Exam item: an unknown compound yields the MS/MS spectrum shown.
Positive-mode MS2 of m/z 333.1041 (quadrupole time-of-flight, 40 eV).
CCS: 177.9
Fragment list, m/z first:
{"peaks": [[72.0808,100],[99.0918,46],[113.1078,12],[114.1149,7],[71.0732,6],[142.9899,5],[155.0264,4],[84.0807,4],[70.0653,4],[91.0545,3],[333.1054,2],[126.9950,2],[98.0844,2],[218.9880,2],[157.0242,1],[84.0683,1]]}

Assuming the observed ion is [M+H]+, M is 333.1041 - 1.0073 = 332.0968 Da.
Formula: C14H21ClN2O3S, +2.1 ppm, RDBE 5 (one of 82 candidates at 10 ppm).
Fragment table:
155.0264 C8H8ClO+, loss of C6H14N2O2S
114.1149 C6H14N2+, loss of C8H8ClO3S
113.1078 C6H13N2+, loss of C8H9ClO3S
99.0918 C5H11N2+, loss of C9H11ClO3S
91.0545 C7H7+, loss of C7H15ClN2O3S
84.0807 C5H10N+, loss of C9H12ClNO3S
72.0808 C4H10N+, loss of C10H12ClNO3S
71.0732 C4H9N+, loss of C10H13ClNO3S
70.0653 C4H8N+, loss of C10H14ClNO3S
Substructures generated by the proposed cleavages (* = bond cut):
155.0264 *c1ccc(Cl)c(OCC)c1
114.1149 *N1CCN(CC)CC1
113.1078 *N1CCN(CC)CC1
99.0918 *CN1CCN(*)CC1
The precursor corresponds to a C14H21ClN2O3S species with structure c1cc(S(=O)(=O)N2CCN(CC)CC2)cc(OCC)c1Cl.
